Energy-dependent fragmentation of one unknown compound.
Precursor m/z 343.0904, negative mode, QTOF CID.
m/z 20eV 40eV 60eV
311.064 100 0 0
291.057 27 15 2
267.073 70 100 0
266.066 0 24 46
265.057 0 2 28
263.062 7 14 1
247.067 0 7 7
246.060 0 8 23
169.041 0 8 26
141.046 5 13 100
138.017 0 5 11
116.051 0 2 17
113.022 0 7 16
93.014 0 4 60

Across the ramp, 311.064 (C17H9F2N2O2-) is the base peak at the low end and 141.046 (C9H5N2-) at the high end.
Q: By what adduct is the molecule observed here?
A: [M-H]-
Q: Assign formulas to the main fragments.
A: 311.064 C17H9F2N2O2-; 291.057 C17H8FN2O2-; 267.073 C16H9F2N2-; 265.057 C16H7F2N2-; 263.062 C16H8FN2O-; 169.041 C10H5N2O-; 141.046 C9H5N2-; 138.017 C7H2F2N-
Q: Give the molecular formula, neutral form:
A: C18H14F2N2O3
Q: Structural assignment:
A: COC(=O)C(NC(=O)c1cccc2cc[nH]c12)c1ccc(F)cc1F
